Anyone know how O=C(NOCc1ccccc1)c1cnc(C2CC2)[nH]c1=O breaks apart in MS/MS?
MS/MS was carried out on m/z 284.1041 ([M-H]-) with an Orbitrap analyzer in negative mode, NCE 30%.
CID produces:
66.0344 : 3%; 135.0557 : 33% <C7H7N2O->; 176.0458 : 12% <C8H6N3O2->; 193.0484 : 100% <C8H7N3O3->
